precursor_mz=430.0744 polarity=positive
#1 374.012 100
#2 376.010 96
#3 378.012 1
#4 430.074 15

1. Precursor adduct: [M+Na]+
2. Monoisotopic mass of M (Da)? 407.0845
3. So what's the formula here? C18H22BrN3O3
4. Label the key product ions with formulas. 374.012 C14H14BrN3NaO3+
5. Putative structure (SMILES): Cc1cc(C(=O)NCCC(=O)OC(C)(C)C)nn1-c1ccc(Br)cc1
6. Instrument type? Bruker timsTOF Pro 2
7. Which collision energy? 20 eV
8. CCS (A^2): 192.4
